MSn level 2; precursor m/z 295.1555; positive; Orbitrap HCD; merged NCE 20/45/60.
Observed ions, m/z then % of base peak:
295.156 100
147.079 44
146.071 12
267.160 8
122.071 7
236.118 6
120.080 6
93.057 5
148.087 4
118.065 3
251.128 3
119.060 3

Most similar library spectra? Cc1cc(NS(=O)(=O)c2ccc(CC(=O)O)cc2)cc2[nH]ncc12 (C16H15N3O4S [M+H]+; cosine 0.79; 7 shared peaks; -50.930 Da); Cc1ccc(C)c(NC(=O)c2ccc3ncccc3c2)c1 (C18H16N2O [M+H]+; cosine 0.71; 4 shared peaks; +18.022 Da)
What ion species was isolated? [M+H]+
Formulas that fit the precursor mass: C9H20ClFN8 (-0.4 ppm), C17H18N4O (+0.6 ppm), C17H26S2 (+2.1 ppm), C14H19FN4O2 (-3.3 ppm); 9 CHNOPSFCl formulas within 5 ppm
Which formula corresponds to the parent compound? C17H18N4O
Structure, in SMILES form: CN(C(=O)c1cc(C)nc2n[nH]c(C)c12)c1cccc(C)c1
